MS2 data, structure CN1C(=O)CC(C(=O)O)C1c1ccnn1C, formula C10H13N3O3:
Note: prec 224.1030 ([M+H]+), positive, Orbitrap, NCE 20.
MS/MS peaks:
peaks <- data.frame(MZ = c(224.1031, 206.0925, 83.0602, 178.0977, 180.1133, 142.0498, 149.0710, 70.0650, 121.0760, 165.0658, 147.0553),
  y = c(100, 26, 24, 16, 10, 9, 9, 8, 7, 5, 3),
  ann = c("C10H14N3O3+", "C10H12N3O2+", "C4H7N2+", "C9H12N3O+", "C9H14N3O+", "C6H8NO3+", "C8H9N2O+", "C4H8N+", "C7H9N2+", "C8H9N2O2+", "C8H7N2O+"))
